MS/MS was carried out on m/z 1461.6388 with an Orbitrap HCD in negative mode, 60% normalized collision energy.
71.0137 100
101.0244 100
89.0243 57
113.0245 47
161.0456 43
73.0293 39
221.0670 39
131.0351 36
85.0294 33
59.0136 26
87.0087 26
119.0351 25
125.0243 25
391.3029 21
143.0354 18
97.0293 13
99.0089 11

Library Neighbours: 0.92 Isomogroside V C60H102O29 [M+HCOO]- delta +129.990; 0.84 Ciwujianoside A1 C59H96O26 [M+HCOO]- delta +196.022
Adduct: [M+HCOO]-
Formula: C64H104O34
Precursor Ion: C65H105O36-
Class: Prenol lipids
Np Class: Terpenoids / Triterpenoids / Oleanane triterpenoids
Name: Deapi-platycoside E
Smiles: CC1OC(OC2C(OC(=O)C34CCC(C)(C)CC3C3=CCC5C6(C)CC(O)C(OC7OC(COC8OC(COC9OC(CO)C(O)C(O)C9O)C(O)C(O)C8O)C(O)C(O)C7O)C(CO)(CO)C6CCC5(C)C3(C)CC4O)OCC(O)C2O)C(O)C(O)C1OC1OCC(O)C(O)C1O
